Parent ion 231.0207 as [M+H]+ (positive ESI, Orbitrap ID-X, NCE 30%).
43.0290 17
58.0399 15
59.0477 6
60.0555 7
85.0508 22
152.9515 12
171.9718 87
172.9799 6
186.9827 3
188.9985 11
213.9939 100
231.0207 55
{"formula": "C8H8Cl2N4", "smiles": "NC(N)=NN=Cc1c(Cl)cccc1Cl", "name": "guanabenz"}
